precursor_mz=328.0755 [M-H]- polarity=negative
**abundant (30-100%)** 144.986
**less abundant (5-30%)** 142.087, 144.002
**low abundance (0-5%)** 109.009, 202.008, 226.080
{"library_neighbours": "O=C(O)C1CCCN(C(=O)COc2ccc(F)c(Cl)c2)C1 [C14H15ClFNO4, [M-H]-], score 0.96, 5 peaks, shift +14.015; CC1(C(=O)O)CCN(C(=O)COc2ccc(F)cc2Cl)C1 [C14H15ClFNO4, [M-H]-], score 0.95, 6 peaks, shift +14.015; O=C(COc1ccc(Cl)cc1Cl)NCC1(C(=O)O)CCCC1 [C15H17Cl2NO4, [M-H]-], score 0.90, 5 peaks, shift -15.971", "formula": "C15H17ClFNO4", "rdbe": "7", "smiles": "CC1CN(C(=O)COc2ccc(F)c(Cl)c2)CC1(C)C(=O)O", "instrument": "Bruker timsTOF Pro 2", "collision_energy": "40 eV", "ccs": "188.3"}
